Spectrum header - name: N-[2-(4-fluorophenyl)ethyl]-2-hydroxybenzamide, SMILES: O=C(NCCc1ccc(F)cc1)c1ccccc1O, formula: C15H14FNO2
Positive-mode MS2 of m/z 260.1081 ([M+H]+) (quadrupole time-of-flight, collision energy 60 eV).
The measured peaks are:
65.0389;6
77.0388;100
93.0338;10
95.0293;7
97.0448;7
101.0390;7
102.0469;7
103.0548;61
121.0291;11
123.0604;5
CCS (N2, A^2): 156.6
